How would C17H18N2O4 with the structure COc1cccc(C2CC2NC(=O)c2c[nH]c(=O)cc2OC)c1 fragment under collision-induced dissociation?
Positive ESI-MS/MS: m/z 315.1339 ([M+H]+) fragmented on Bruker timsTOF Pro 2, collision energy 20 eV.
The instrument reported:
152.035 [100] | 147.081 [69] | 164.107 [12] | 169.061 [12] | 315.134 [8]
CCS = 166.2
